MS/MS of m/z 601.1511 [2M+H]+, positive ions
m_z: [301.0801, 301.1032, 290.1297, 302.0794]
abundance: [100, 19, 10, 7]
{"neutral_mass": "300.0722", "formula": "C13H11F3N2O3", "instrument": "Bruker timsTOF Pro 2", "collision_energy": "20 eV", "ccs": "221.0"}
